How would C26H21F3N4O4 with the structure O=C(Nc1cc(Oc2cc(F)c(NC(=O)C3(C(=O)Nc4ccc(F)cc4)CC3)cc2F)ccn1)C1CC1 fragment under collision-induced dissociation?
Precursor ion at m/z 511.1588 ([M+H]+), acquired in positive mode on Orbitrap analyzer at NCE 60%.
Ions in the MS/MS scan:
69.033 ... 402 "C4H5O+"
133.045 ... 142
138.035 ... 130 "C7H5FNO+"
148.019 ... 131 "C8H3FNO+"
160.056 ... 197 "C10H7FN+"
164.014 ... 83
188.051 ... 748 "C11H7FNO+"
206.062 ... 726 "C11H9FNO2+"
238.079 ... 614
239.064 ... 117
264.059 ... 999
288.095 ... 108
306.106 ... 69
314.075 ... 74
332.085 ... 391
358.081 ... 80
